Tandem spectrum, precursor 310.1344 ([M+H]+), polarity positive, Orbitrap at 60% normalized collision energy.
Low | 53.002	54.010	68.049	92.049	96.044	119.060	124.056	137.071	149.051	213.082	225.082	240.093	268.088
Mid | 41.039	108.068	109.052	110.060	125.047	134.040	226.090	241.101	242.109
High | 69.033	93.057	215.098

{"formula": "C18H16FN3O", "smiles": "Cc1ccn2c(NC(=O)C3CC3)c(-c3ccc(F)cc3)nc2c1"}
